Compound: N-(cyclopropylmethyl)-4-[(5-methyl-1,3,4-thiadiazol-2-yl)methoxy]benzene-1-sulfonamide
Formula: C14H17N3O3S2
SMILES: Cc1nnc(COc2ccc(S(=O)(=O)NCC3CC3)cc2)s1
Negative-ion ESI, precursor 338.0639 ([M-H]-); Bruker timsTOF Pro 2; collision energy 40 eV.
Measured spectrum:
# abundant (30-100%)
93.0351	108.0216	120.0455	155.9890	160.0766	161.0846
# less abundant (5-30%)
184.0072	226.0541
Ion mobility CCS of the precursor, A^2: 184.6
